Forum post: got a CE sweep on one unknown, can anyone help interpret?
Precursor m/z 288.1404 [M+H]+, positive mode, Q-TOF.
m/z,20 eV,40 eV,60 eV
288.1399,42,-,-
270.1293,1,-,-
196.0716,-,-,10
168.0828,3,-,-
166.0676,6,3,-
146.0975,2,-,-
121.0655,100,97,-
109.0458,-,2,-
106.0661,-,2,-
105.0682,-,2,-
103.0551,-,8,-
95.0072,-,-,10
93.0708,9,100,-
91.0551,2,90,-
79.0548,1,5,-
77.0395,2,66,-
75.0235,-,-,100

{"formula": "C17H18FNO2", "smiles": "OCc1ccc(CN2CCOc3cccc(F)c3C2)cc1"}
